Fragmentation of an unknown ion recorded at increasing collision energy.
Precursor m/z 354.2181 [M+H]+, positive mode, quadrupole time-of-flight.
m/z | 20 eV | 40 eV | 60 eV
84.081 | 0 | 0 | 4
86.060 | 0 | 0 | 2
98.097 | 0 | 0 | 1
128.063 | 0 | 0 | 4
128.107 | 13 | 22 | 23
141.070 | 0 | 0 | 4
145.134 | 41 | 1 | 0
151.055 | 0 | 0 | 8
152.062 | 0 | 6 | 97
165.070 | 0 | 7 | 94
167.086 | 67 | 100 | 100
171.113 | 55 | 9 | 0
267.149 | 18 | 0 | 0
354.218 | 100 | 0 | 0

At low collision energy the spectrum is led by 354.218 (C21H28N3O2+); at high energy, 167.086 (C13H11+) takes over.
{"fragments": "267.149 C17H19N2O+, 171.113 C8H15N2O2+, 167.086 C13H11+, 165.070 C13H9+, 145.134 C7H17N2O+, 128.107 C7H14NO+", "formula": "C21H27N3O2", "smiles": "CC(CN1CCOCC1)NC(=O)NC(c1ccccc1)c1ccccc1"}
